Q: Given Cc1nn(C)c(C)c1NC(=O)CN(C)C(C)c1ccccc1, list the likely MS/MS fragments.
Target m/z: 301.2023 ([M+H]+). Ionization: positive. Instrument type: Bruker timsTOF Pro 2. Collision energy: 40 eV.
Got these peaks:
- +++ (30-100%): 105.070 [C8H9+], 126.103 [C6H12N3+]
- ++ (5-30%): 77.039 [C6H5+], 79.055 [C6H7+], 95.061 [C5H7N2+], 103.055 [C8H7+], 109.076 [C6H9N2+], 138.103 [C7H12N3+]
- + (0-5%): 197.140 [C9H17N4O+]
